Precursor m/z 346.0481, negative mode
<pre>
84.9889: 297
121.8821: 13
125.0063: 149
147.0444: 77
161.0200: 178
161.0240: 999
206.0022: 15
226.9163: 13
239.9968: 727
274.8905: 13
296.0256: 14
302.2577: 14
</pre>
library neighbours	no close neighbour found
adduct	[M-H]-
formula	C13H12F3N3O3S
fragments	239.9968 C7H5F3NO3S-; 125.0063 C6H5OS-; 84.9889 CF3O-
rdbe	8
smiles	O(c1ccc(S(=O)(=O)N2CC(c3cc[nH]n3)C2)cc1)C(F)(F)F
instrument	Bruker timsTOF Pro 2
collision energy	40 eV
ccs	168.1
